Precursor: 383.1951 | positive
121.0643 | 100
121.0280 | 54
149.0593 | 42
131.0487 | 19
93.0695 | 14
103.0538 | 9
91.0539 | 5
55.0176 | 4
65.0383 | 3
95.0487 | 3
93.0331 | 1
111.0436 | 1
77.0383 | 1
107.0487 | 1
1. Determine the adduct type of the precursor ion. [M+H]+
2. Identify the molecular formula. C22H26N2O4
3. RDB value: 11
4. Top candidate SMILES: C1(C(=O)NCCc2ccc(O)cc2)CCCN1C(=O)c1ccccc1OCC
5. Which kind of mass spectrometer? Orbitrap ID-X
6. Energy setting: NCE 60
